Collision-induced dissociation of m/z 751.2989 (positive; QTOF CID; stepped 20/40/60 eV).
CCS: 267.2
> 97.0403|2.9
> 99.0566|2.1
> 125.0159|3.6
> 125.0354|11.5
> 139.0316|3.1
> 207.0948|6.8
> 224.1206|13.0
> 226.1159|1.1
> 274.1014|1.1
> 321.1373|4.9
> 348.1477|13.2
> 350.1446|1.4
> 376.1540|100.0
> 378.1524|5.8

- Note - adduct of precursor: [2M+H]+
- Molecule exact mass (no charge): 375.1462
- Assigned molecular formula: C18H22ClN5O2
- What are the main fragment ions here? 224.1206 C13H19ClN+, 139.0316 C8H8Cl+, 125.0159 C7H6Cl+
- Can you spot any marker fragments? 125.0159 = chlorobenzyl
- Functional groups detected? amide, benzene ring, aryl chloride
- Assigned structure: c1ccc(Cl)cc1C1(CNC(=O)c2cn(CC(N)=O)nn2)CCCCC1
- Exam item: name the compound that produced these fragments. 1-(carbamoylmethyl)-N-{[1-(3-chlorophenyl)cyclohexyl]methyl}-1H-1,2,3-triazole-4-carboxamide
